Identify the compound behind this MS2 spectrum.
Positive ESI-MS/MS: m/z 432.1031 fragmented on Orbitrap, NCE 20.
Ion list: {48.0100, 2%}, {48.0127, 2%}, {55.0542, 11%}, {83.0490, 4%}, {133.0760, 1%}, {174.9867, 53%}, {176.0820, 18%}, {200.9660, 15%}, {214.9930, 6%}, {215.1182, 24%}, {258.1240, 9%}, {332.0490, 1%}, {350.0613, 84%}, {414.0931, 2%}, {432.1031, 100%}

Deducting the [M+H]+ adduct from the precursor gives 432.1031 - 1.0073 = 431.0958 Da.
Elemental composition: C19H22BrN5O2, +0.3 ppm, RDBE 11.
What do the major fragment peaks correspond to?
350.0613 C14H17BrN5O+, loss of C5H6O
215.1182 C13H15N2O+, loss of C6H8BrN3O
200.9660 C6H6BrN2O+, loss of C13H17N3O
176.0820 C9H10N3O+, loss of C10H13BrN2O
174.9867 C5H8BrN2+, loss of C14H15N3O2
We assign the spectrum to N-(3-{N-[(4-bromo-1,3-dimethyl-1H-pyrazol-5-yl)carbonyl]ethanehydrazonoyl}phenyl)cyclobutanecarboxamide, formula C19H22BrN5O2, SMILES CC(=NNC(=O)c1c(Br)c(C)nn1C)c1cccc(NC(=O)C2CCC2)c1.
